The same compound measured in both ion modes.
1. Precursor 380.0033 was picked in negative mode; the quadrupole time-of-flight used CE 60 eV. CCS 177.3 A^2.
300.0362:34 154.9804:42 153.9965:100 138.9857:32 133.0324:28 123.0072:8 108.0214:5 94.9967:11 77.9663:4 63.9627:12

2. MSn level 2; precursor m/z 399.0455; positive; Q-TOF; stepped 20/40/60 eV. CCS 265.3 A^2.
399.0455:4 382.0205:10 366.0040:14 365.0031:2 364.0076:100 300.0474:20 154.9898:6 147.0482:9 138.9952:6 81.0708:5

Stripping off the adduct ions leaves 381.0106 from 380.0033 as [M-H]-, 381.0117 from 399.0455 as [M+NH4]+.
formula	C13H16ClNO6S2
fragments	from the [M-H]- precursor, 300.0362 C12H14NO4S2-, 154.9804 C6H3O3S-, 153.9965 C6H4NO2S-, 138.9857 C6H3O2S-, 133.0324 C5H9O2S-
smiles	O=C(O)c1ccc(S(=O)(=O)NCC2CCCS(=O)(=O)C2)cc1Cl
